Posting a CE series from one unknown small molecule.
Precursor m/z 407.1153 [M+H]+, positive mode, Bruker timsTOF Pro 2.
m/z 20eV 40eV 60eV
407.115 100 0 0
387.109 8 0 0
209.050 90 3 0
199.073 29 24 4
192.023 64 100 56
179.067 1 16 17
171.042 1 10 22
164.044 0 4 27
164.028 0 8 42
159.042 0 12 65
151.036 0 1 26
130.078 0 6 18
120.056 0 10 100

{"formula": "C19H17F3N4OS", "smiles": "Cn1cc(-c2nc(C(=O)NCC3(c4cccc(C(F)(F)F)c4)CC3)cs2)cn1"}
